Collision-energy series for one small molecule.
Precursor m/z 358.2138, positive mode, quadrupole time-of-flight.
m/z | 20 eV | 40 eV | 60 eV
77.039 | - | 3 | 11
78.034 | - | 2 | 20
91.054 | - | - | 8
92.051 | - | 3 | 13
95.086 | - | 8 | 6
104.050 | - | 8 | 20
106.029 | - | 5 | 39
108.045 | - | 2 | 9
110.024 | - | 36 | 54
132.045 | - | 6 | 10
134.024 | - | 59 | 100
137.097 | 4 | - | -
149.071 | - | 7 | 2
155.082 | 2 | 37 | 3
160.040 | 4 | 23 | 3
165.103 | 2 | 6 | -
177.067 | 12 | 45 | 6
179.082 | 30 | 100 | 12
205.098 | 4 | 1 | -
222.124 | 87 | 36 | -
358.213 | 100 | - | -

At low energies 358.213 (C20H28N3O3+) dominates the spectrum; 134.024 (C7H4NO2+) does so at high energies.
How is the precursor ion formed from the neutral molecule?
[M+H]+
Neutral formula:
C20H27N3O3
Proposed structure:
CN(C)C(=O)c1ncoc1C1C2CC1N(C(=O)CC(C1CC1)C1CC1)C2
What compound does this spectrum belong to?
5-[2-(3,3-dicyclopropylpropanoyl)-2-azabicyclo[2.1.1]hexan-5-yl]-N,N-dimethyl-1,3-oxazole-4-carboxamide
